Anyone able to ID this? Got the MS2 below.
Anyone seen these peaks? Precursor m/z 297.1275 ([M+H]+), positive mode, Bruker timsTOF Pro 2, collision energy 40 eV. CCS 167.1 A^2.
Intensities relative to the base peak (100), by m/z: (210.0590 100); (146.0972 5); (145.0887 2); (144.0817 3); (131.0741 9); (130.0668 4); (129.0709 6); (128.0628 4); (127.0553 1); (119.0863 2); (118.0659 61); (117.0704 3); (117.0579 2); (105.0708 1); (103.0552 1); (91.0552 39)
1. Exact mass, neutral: 296.1195
2. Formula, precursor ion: C14H21N2O3S+
3. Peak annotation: 210.0590 C10H12NO2S+; 131.0741 C9H9N+; 129.0709 C10H9+; 118.0659 C8H8N+; 91.0552 C7H7+
4. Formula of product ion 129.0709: C10H9+
5. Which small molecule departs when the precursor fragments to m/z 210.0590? C4H9NO
6. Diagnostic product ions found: 91.0552 = benzyl/tropylium
7. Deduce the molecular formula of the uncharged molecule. C14H20N2O3S
8. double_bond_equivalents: 6
9. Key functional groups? secondary amine, aniline nitrogen, sulfonamide, benzene ring
10. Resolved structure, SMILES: O=S1(=O)CCCN1c1cccc(CNC2CCOC2)c1
